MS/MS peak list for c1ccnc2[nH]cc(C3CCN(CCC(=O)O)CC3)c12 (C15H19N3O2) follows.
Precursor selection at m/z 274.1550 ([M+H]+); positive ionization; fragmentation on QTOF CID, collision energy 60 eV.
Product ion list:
MID [5–30 %]:
80.049 [C5H6N+] / 94.065 [C6H8N+] / 96.081 [C6H10N+] / 145.076 [C9H9N2+] / 155.060 [C10H7N2+] / 169.077 [C11H9N2+]
HIGH [> 30 %]:
116.050 [C8H6N+] / 119.060 [C7H7N2+] / 131.061 [C8H7N2+] / 143.061 [C9H7N2+] / 156.069 [C10H8N2+] / 171.092 [C11H11N2+]
